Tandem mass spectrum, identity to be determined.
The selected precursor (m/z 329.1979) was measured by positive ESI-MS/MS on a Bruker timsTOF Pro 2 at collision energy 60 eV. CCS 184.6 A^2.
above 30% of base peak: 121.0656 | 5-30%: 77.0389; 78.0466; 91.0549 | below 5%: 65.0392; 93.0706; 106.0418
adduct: [M+H]+
neutral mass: 328.1899
fragments: 121.0656 C8H9O+; 91.0549 C7H7+; 77.0389 C6H5+
diagnostic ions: 121.0656 = methoxybenzyl; 91.0549 = benzyl/tropylium; 77.0389 = phenyl
formula: C18H24N4O2
rdbe: 9
smiles: C1CN(C(=O)Nc2ccn(Cc3ccc(OC)cc3)n2)C(C)(C)C1
